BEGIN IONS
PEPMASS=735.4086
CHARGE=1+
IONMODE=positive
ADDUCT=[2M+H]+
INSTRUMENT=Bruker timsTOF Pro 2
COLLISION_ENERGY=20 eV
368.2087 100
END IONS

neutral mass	367.2008
formula	C20H25N5O2
fragments	368.2087 C20H26N5O2+
